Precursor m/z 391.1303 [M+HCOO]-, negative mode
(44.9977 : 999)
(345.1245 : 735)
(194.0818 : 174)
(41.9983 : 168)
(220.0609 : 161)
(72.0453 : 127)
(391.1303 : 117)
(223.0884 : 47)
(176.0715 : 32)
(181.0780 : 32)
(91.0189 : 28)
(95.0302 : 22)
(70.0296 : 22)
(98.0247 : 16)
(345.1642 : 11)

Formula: C18H19FN2O4
Fragments: 345.1245 C18H18FN2O4-, 194.0818 C10H12NO3-, 44.9977 CHO2-
Groups: alcohol; urea; benzene ring; aryl fluoride
Smiles: CC(O)(CNC(=O)NCc1ccc(F)cc1)c1ccc2c(c1)OCO2
Instrument: Orbitrap ID-X, MSn scans merged into one pseudo-MS2
Collision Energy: NCE 15/20/40/60 merged
